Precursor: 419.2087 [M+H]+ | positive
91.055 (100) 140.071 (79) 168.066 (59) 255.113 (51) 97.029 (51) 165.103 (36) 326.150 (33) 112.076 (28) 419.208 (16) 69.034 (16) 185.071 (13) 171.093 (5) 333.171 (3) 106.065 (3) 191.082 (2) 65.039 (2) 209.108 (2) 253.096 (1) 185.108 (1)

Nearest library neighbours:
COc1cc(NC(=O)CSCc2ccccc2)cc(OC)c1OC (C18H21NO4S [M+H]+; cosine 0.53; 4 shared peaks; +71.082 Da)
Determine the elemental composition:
C24H26N4O3
Q: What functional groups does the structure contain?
amide; benzene ring; pyrazole
Structure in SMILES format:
CN(CC(=O)Nc1ccccc1)C(=O)C1CCOC1c1cnn(Cc2ccccc2)c1
Which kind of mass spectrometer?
Bruker timsTOF Pro 2
Energy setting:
stepped 20/40/60 eV
Collision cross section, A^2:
199.7
